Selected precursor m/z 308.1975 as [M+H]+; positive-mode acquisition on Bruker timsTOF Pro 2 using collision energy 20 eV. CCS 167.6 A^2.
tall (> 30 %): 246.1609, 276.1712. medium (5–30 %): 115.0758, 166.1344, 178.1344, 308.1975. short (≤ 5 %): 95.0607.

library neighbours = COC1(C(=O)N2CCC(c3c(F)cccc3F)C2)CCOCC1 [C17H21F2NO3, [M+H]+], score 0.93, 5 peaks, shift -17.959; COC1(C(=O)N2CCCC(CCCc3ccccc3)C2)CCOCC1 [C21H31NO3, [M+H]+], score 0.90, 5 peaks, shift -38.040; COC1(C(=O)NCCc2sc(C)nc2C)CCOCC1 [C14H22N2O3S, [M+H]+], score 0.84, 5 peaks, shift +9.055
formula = C16H25N3O3
fragments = 276.1712 C15H22N3O2+; 246.1609 C14H20N3O+; 178.1344 C10H16N3+
groups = amide, methoxy, pyrrolidine, pyrazole
name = 4-{[1-(4-methoxyoxane-4-carbonyl)pyrrolidin-3-yl]methyl}-1-methyl-1H-pyrazole
smiles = COC1(C(=O)N2CCC(Cc3cnn(C)c3)C2)CCOCC1
